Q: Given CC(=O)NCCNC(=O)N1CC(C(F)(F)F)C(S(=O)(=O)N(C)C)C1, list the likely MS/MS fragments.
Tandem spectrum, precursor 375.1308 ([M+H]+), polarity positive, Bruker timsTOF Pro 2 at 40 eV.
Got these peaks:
(202.015,999) (C5H7F3NO2S+);(87.056,727) (C3H7N2O+);(138.053,529) (C5H7F3N+);(247.073,392) (C7H14F3N2O2S+);(316.095,74) (C10H17F3N3O3S+);(139.087,68);(166.084,56);(209.091,53) (C8H12F3N2O+);(98.040,34);(129.067,30) (C5H9N2O2+);(91.036,22) (C4H5F2+)
CCS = 177.1
